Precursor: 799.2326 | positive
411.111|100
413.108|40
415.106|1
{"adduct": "[2M+Na]+", "formula": "C17H25ClN2O4S", "precursor_ion": "C34H50Cl2N4NaO8S2+", "instrument": "Bruker timsTOF Pro 2", "collision_energy": "40 eV", "ccs": "274.2"}
